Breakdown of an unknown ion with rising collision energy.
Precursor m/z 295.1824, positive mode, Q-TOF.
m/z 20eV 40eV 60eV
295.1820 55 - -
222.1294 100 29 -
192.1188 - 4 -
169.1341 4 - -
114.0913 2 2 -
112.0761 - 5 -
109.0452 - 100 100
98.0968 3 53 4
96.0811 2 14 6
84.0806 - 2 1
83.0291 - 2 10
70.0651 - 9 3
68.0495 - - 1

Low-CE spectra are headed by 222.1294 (C13H17FNO+); high-CE spectra are headed by 109.0452 (C7H6F+).
Q: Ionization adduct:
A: [M+H]+
Q: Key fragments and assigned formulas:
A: 222.1294 C13H17FNO+, 109.0452 C7H6F+, 98.0968 C6H12N+, 96.0811 C6H10N+
Q: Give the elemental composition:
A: C16H23FN2O2
Q: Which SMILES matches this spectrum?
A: CNC(=O)CCN1CCCC(OCc2ccccc2F)C1
